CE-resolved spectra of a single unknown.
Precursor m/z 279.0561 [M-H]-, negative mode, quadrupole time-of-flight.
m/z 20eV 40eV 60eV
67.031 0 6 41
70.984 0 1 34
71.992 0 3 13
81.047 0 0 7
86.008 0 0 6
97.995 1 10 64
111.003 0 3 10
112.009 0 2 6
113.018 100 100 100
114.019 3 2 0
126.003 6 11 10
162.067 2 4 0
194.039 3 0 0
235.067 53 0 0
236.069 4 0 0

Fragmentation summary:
235.067 C10H11N4OS-; 126.003 C5H4NOS-; 113.018 C4H5N2S-; 67.031 C3H3N2-
Formula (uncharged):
C11H12N4O3S
Name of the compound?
2-{[2-(1H-pyrazol-1-yl)propanamido]methyl}-1,3-thiazole-4-carboxylic acid
Resolved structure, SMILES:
CC(C(=O)NCc1nc(C(=O)O)cs1)n1cccn1
